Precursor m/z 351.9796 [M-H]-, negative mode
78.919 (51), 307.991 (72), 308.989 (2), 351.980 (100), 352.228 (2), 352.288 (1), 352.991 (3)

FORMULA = C12H11BrF3NO3
FRAGMENTS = 307.991 C11H10BrF3NO-; 78.919 Br-
NEUTRAL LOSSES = CO2 (carbon dioxide) to 307.991
SMILES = FC(F)(F)CC(C)NC(=O)c1cc(Br)cc(C(=O)O)c1
INSTRUMENT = Bruker timsTOF Pro 2
COLLISION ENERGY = 20 eV
CCS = 172.3
